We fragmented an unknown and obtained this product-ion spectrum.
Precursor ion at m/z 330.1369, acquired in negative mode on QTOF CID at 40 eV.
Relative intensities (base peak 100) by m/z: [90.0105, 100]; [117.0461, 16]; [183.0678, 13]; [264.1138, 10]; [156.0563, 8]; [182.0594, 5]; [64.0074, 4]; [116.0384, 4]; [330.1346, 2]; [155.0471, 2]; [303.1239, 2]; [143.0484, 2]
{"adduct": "[M-H]-", "formula": "C19H17N5O", "smiles": "CCc1ccc(NC(=O)c2ccc(-n3ncc(C#N)c3N)cc2)cc1"}
